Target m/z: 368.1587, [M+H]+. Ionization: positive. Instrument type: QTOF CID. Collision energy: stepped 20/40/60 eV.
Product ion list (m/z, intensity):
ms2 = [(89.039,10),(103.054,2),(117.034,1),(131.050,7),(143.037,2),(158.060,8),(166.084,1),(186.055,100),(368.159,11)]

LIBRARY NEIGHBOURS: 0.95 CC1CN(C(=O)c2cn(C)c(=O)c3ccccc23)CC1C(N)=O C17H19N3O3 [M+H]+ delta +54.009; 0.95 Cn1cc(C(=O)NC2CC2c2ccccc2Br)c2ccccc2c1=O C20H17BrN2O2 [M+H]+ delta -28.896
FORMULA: C18H20F3N3O2
FRAGMENTS: 186.055 C11H8NO2+; 158.060 C10H8NO+
SMILES: Cn1cc(C(=O)NC2CCCN(CC(F)(F)F)C2)c2ccccc2c1=O
